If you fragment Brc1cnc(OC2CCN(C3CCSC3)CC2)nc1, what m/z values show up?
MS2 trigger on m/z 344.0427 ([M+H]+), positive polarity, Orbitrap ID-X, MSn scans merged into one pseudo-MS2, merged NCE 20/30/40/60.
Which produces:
Tall, over 30%	87.0261 [C4H7S+], 170.0998 [C9H16NS+], 344.0424 [C13H19BrN3OS+]
Medium, 5 to 30%	44.9793 [CHS+], 85.0104 [C4H5S+]
Short, up to 5%	46.9950 [CH3S+], 53.0385 [C4H5+], 58.9949 [C2H3S+], 83.0727 [C5H9N+], 93.0697 [C7H9+], 174.9502 [C4H4BrN2O+]
